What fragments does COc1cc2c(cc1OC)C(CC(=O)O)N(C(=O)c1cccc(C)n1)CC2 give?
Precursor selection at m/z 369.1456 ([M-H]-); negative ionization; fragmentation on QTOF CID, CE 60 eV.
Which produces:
major: 147.045 [C9H7O2-] | moderate: 119.051 [C8H7O-],146.036 [C9H6O2-] | minor: 103.055 [C8H7-]
